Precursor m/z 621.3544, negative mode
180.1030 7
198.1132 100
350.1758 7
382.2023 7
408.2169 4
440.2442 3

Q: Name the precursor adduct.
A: [M-H]-
Q: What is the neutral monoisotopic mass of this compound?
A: 622.3618
Q: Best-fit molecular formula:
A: C36H50N2O7
Q: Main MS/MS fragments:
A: 440.2442 C26H34NO5-, 408.2169 C25H30NO4-, 198.1132 C10H16NO3-, 180.1030 C10H14NO2-
Q: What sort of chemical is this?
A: Phenylpropanoids and polyketides / Macrolactams
Q: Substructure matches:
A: ester; amide; lactam; phenol; alcohol; methoxy; benzene ring
Q: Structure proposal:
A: COC1C=CC=CC=CCC(OC(=O)C(C)NC(=O)C2CCCCC2)C(C)C(O)C(C)=CCCc2cc(O)cc(c2)NC(=O)C1
Q: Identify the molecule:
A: Trienomycin A
Q: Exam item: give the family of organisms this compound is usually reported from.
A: Streptomycetaceae
Q: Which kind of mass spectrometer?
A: Orbitrap ID-X
Q: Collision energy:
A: 20% (normalized)
